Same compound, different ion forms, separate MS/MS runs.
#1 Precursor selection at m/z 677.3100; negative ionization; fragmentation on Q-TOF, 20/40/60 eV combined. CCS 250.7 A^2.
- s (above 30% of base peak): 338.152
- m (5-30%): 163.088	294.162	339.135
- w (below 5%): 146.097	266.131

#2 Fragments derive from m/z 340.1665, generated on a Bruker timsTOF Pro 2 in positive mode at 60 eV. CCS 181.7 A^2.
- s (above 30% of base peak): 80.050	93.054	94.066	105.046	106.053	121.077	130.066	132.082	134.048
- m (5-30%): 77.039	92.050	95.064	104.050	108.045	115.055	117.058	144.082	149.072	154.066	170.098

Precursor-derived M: 339.1586 from 677.3100 as [2M-H]-, 339.1592 from 340.1665 as [M+H]+.
From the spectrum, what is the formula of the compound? C19H21N3O3
Which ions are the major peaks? from the [2M-H]- precursor, 338.152 C19H20N3O3-, 294.162 C18H20N3O-, 163.088 C9H11N2O-
Canonical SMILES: Cn1cc(C2CC2C(=O)N2CCC(CC(=O)O)c3ccccc32)cn1
Exam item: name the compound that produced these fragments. 2-{1-[2-(1-methyl-1H-pyrazol-4-yl)cyclopropanecarbonyl]-1,2,3,4-tetrahydroquinolin-4-yl}acetic acid
